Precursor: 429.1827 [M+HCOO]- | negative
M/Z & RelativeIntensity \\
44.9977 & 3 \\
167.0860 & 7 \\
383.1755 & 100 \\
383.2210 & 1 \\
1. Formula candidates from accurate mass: C16H33ClN2O4S (-1.2 ppm), C25H24N2O2 (+1.9 ppm), C15H25FN8OS (-2.9 ppm); 39 CHNOPSFCl formulas within 5 ppm
2. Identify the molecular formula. C25H24N2O2
3. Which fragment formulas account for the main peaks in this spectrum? 383.1755 C25H23N2O2-, 167.0860 C13H11-
4. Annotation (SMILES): N(C(=O)Cc1ccc(-c2ccccc2)cc1)c1ccc2c(c1)CCCN2C(C)=O
5. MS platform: Orbitrap ID-X
6. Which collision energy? NCE 15%
